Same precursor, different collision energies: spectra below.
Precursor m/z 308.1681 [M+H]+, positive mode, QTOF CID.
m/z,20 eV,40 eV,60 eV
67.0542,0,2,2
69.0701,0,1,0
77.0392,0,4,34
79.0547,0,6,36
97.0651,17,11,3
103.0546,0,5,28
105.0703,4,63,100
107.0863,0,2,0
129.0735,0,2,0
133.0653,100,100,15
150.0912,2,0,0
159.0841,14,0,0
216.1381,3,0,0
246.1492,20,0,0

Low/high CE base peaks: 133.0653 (C9H9O+) / 105.0703 (C8H9+).
1. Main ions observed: 246.1492 C15H20NO2+; 159.0841 C8H15OS+; 133.0653 C9H9O+; 105.0703 C8H9+; 103.0546 C8H7+; 97.0651 C6H9O+; 79.0547 C6H7+; 77.0392 C6H5+
2. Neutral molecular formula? C17H25NO2S
3. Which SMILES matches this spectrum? CCSC1(CNC(=O)c2c(C)cccc2C)CCOCC1
